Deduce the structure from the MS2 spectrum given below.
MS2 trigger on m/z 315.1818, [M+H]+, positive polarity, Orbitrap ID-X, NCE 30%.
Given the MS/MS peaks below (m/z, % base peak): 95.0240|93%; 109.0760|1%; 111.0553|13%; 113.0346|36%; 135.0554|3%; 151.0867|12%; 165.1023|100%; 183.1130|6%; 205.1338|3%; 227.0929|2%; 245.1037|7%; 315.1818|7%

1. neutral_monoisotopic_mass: 314.1743
2. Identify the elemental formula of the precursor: C17H23N4O2+
3. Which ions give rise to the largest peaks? 245.1037 C12H13N4O2+, 165.1023 C9H13N2O+, 151.0867 C8H11N2O+, 95.0240 C4H3N2O+
4. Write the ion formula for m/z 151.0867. C8H11N2O+
5. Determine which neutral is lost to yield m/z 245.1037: C5H10
6. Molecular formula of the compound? C17H22N4O2
7. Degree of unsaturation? 9
8. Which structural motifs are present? amide; pyridine; pyrazole
9. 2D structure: C1C(C)Oc2ncccc2N1C(=O)c1ccnn1C(CC)CC
